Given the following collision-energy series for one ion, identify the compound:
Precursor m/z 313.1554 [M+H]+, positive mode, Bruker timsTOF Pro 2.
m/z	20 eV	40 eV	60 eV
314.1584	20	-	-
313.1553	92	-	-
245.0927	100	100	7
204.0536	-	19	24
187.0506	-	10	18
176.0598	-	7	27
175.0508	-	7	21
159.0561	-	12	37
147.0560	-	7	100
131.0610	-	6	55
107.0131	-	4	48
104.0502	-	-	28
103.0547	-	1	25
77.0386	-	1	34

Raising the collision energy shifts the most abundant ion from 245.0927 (C13H13N2O3+) to 147.0560 (C8H7N2O+).
Q: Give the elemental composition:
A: C18H20N2O3
Q: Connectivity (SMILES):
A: O=c1ccc(-c2ccc3c(c2)OCCCO3)nn1CC1CCC1
